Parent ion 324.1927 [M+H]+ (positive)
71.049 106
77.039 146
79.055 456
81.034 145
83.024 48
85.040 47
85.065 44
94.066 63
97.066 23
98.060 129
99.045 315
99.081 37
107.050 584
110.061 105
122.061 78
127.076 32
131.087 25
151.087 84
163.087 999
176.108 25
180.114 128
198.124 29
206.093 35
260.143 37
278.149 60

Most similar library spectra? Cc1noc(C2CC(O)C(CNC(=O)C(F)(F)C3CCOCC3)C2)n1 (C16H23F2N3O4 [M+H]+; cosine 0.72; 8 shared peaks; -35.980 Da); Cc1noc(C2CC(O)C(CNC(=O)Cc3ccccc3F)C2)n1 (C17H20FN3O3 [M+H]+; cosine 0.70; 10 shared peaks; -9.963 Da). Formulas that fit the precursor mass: C15H30ClNO4 (-2.8 ppm), C16H25N3O4 (+2.8 ppm), C16H25F4NO (-5.6 ppm); 24 CHNOPSFCl formulas within 10 ppm. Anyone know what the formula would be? C16H25N3O4. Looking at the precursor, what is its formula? C16H26N3O4+. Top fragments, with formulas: 180.114 C9H14N3O+; 163.087 C9H11N2O+; 107.050 C7H7O+; 99.045 C5H7O2+; 98.060 C5H8NO+; 81.034 C5H5O+; 79.055 C6H7+; 77.039 C6H5+. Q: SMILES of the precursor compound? O(CC)C1CC(C(=O)NCC2CC(c3nc(C)no3)CC2O)C1. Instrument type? Bruker timsTOF Pro 2. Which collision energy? 40 eV. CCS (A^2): 184.9.
